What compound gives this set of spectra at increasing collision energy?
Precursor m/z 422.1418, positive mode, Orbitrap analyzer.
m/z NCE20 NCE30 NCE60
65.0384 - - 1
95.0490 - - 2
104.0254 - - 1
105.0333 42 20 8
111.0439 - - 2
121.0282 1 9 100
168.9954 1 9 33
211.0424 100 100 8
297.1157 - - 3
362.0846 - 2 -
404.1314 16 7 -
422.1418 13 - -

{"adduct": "[M+H]+", "fragments": "404.1314 C24H22NO3S+; 211.0424 C10H11O3S+; 168.9954 C7H5O3S+; 105.0333 C7H5O+", "formula": "C24H23NO4S", "smiles": "Cc1ccc(NC(=O)c2ccc(S(=O)(=O)C(C)C)cc2)c(C(=O)c2ccccc2)c1"}
